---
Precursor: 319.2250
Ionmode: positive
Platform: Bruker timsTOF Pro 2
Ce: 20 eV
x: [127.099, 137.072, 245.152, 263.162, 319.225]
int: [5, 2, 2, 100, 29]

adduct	[M+H]+
formula	C16H26N6O
smiles	CCn1cnnc1CNC(=O)c1cc(C(C)C)n(C(C)(C)C)n1
